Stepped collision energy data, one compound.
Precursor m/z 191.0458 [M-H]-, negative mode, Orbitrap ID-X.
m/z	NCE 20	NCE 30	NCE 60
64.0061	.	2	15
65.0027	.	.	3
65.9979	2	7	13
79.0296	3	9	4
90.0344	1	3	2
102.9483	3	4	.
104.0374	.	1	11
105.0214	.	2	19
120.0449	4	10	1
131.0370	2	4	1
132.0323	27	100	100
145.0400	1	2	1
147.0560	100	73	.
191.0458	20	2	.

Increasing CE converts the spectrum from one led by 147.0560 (C8H7N2O-) to one led by 132.0323 (C7H4N2O-).
Fragment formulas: 147.0560 C8H7N2O-, 132.0323 C7H4N2O-, 104.0374 C6H4N2-. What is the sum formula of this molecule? C9H8N2O3. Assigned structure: Cn1ncc2c(O)cc(C(=O)O)cc21.
